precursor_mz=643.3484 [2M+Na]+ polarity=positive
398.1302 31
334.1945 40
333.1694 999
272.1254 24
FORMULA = C18H22N4O
INSTRUMENT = Bruker timsTOF Pro 2
COLLISION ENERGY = stepped 20/40/60 eV
CCS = 243.4
